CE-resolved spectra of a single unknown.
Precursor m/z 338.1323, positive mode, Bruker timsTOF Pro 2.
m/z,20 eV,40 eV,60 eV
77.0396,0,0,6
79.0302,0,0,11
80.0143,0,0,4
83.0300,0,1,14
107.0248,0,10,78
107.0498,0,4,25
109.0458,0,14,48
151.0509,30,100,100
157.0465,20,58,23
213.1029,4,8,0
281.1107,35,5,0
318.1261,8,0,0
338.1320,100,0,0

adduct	[M+H]+
formula	C16H17F2N3O3
smiles	CN(Cc1cccc(OC(F)F)c1)C(=O)c1cn2c(n1)COCC2
name	N-{[3-(difluoromethoxy)phenyl]methyl}-N-methyl-5H,6H,8H-imidazo[2,1-c][1,4]oxazine-2-carboxamide
